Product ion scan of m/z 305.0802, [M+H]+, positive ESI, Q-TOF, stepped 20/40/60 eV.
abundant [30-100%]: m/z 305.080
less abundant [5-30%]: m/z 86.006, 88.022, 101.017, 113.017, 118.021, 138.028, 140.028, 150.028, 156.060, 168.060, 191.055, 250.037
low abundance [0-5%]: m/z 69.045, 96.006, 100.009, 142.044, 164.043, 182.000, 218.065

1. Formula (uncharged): C10H11F3N6S
2. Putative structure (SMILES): CCc1nsc(N2CCn3c(nnc3C(F)(F)F)C2)n1
